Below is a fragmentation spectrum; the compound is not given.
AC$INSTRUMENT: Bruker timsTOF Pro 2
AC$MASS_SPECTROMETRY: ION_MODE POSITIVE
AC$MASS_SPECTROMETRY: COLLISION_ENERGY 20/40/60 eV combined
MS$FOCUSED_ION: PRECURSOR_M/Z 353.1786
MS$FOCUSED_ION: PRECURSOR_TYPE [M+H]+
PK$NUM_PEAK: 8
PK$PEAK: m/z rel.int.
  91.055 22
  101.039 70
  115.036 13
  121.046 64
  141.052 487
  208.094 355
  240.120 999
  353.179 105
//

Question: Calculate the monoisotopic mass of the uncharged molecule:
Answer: 352.1711
Question: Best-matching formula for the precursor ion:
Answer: C17H23F2N4O2+
Question: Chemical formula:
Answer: C17H22F2N4O2
Question: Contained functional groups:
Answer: methoxy, tertiary amine, benzene ring, pyrrolidine, aryl fluoride
Question: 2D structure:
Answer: CCn1c(C2CC(OC)CN2CCc2ccc(F)c(F)c2)n[nH]c1=O
